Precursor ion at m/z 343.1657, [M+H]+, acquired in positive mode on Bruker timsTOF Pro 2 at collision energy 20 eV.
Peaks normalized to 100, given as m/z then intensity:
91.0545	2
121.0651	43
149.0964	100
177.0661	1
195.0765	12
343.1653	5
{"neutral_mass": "342.1580", "formula": "C19H22N2O4", "groups": "carboxylic acid, amide, methoxy, benzene ring, pyridine", "smiles": "COc1ccccc1CC(C)N(C)C(=O)c1ccc(C(=O)O)c(C)n1", "name": "6-{[1-(2-methoxyphenyl)propan-2-yl](methyl)carbamoyl}-2-methylpyridine-3-carboxylic acid"}
